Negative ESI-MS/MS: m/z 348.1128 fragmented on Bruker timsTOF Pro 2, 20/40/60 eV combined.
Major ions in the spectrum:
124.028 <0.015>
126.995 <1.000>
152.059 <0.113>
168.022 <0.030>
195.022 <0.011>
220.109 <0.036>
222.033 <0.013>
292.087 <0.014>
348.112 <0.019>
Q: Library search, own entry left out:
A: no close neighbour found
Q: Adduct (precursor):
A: [M-H]-
Q: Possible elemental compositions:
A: C11H23F3N3O2PS (0.0 ppm), C17H20ClN3O3 (+2.2 ppm), C10H25ClN3O6P (+9.0 ppm); 81 CHNOPSFCl formulas within 10 ppm
Q: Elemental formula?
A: C17H20ClN3O3
Q: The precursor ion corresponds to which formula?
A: C17H19ClN3O3-
Q: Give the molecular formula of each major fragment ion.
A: 220.109 C11H14N3O2-; 168.022 C8H7ClNO-; 126.995 C6H4ClO-
Q: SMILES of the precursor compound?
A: CCc1onc(C)c1NC(=O)N1CCC(Oc2ccccc2Cl)C1
